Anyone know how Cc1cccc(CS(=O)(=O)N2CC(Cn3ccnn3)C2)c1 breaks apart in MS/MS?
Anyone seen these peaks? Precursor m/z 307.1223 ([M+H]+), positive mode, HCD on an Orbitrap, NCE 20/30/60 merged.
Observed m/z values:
BEGIN PEAKS
(79.0543, 7)
(95.0494, 2)
(103.0545, 4)
(105.0697, 100)
(134.0960, 2)
(243.1605, 11)
(307.1225, 12)
END PEAKS
